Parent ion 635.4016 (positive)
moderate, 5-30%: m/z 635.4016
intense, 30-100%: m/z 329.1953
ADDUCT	[2M+Na]+
FORMULA	C16H26N4O2
FRAGMENTS	329.1953 C16H26N4NaO2+
INSTRUMENT	Bruker timsTOF Pro 2
COLLISION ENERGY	20 eV
CCS	260.8
